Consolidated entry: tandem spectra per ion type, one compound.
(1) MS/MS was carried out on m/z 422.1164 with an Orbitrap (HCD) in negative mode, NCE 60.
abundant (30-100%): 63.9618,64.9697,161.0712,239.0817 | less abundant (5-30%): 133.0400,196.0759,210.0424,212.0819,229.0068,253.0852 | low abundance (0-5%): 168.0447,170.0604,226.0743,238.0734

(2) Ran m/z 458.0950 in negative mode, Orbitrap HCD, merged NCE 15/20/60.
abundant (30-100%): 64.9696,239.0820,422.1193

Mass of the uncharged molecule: 423.1237 from 422.1164 as [M-H]-, 423.1256 from 458.0950 as [M+Cl]-.
FORMULA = C22H21N3O4S
FRAGMENTS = from the [M+Cl]- precursor, 422.1193 C22H20N3O4S-; 239.0820 C14H11N2O2-; 64.9696 HO2S-
NAME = 11-ethyl-N-(3-methylbenzyl)-10-oxo-10,11-dihydropyrido[3,2-b][1,4]benzoxazepine-8-sulfonamide
SMILES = CCN1C(=O)c2cc(S(=O)(=O)NCc3cccc(C)c3)ccc2Oc2cccnc21
